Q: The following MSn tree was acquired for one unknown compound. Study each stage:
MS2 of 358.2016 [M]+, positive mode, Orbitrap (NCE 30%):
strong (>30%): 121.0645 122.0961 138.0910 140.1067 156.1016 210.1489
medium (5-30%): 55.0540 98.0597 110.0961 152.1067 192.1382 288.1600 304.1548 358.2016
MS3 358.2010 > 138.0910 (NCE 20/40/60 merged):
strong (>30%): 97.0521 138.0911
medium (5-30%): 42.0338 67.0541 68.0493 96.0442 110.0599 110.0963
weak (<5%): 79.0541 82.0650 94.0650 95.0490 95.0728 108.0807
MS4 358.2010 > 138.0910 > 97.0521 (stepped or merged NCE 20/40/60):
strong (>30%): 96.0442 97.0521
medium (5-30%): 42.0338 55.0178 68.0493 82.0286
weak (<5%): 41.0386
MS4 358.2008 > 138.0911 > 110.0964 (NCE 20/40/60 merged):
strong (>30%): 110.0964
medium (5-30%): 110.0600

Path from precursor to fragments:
C21H28NO4+ -(C13H16O3)-> C8H12NO+ -(C3H5)-> C5H7NO+
C21H28NO4+ -(C13H16O3)-> C8H12NO+ -(CO)-> C7H12N+
formula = C21H28NO4+
name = cimetropium
smiles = c1ccccc1C(CO)C(=O)OC1CC2C3OC3C(C1)[N+]2(C)CC1CC1
